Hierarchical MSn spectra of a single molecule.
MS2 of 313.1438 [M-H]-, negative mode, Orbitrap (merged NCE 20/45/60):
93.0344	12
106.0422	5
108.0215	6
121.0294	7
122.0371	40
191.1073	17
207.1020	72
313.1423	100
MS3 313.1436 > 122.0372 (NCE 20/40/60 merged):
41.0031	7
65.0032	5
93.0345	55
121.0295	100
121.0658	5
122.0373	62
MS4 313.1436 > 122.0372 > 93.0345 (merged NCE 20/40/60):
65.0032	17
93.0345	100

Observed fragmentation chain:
C19H21O4- -(C12H15O2)-> C7H6O2- -(CHO)-> C6H5O-
{"formula": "C19H22O4", "smiles": "O=C(CCCCc1ccc(O)cc1)CCc1ccc(O)c(O)c1", "name": "1-(3,4-dihydroxyphenyl)-7-(4-hydroxyphenyl)heptan-3-one"}
